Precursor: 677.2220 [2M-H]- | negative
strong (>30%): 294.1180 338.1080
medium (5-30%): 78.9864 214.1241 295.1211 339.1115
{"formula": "C16H21NO5S", "precursor_ion": "C32H41N2O10S2-", "fragments": "294.1180 C15H20NO3S-, 214.1241 C14H16NO-, 78.9864 CH3O2S-", "smiles": "O=S(C)(=O)Cc1ccccc1CNC(=O)C1(C(=O)O)CCCC1", "instrument": "Bruker timsTOF Pro 2", "collision_energy": "stepped 20/40/60 eV", "ccs": "246.7"}
